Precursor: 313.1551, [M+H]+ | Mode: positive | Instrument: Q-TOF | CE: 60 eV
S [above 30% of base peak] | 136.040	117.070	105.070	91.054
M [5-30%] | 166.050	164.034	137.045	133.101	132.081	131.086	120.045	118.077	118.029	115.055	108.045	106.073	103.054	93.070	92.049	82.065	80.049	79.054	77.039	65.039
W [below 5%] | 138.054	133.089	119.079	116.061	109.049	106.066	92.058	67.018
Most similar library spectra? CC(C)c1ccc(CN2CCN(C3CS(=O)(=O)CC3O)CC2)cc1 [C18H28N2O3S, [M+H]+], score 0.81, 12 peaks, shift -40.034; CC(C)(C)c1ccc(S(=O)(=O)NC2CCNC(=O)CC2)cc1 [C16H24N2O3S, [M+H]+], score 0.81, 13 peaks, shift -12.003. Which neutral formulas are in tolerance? C18H20N2O3 (+1.4 ppm), C13H23F3N2OS (-1.6 ppm), C14H24F3O2P (+3.9 ppm); 37 CHNOPSFCl formulas within 10 ppm. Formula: C18H20N2O3. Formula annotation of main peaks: 117.070 C9H9+, 105.070 C8H9+, 91.054 C7H7+. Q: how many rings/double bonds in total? 10. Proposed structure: Cc1ncc(C(=O)O)cc1C(=O)NCc1ccc(C(C)C)cc1.
